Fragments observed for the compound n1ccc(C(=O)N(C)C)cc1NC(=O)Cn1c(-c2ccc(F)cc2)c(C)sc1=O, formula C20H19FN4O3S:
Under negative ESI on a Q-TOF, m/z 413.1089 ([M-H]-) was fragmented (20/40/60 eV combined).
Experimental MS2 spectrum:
158.0406, 4 | 160.0572, 10 | 162.0708, 6 | 164.0829, 13 | 188.0521, 31 | 206.0308, 3 | 208.0242, 11 | 221.0558, 5 | 222.0396, 37 | 298.0828, 4 | 369.1198, 9 | 413.1098, 100
